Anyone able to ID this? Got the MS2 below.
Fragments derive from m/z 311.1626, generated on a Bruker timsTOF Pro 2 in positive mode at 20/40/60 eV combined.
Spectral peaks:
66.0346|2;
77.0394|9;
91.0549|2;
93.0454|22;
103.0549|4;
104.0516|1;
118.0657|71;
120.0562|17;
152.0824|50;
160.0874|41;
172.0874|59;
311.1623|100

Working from [M+H]+: M = 311.1626 - 1.0073 = 310.1553 Da.
Exam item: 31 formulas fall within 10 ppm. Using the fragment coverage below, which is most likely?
C13H19FN6O2 -0.1 ppm, 100%
C14H23N4O2P -1.7 ppm, 100%
C16H18N6O +3.6 ppm, 100%
C15H22N2O5 +7.9 ppm, 100%
Coverage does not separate C16H18N6O from C15H22N2O5; the formula is C16H18N6O (+3.6 ppm, RDBE 11).
MS2 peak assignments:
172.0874 C10H10N3+, loss of C6H9N3O
160.0874 C9H10N3+, loss of C7H9N3O
152.0824 C7H10N3O+, loss of C9H9N3
120.0562 C6H6N3+, loss of C10H13N3O
93.0454 C5H5N2+, loss of C11H14N4O
77.0394 C6H5+, loss of C10H14N6O; phenyl
Annotation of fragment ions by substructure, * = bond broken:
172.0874 *Cc1nnc(-c2ccccc2)n1C
160.0874 *c1nnc(-c2ccccc2)n1C
152.0824 *CNc1ccnc(COC)n1
120.0562 *CNc1ccnc(C*)n1
The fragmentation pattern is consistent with C(OC)c1nccc(NCc2nnc(-c3ccccc3)n2C)n1, formula C16H18N6O.
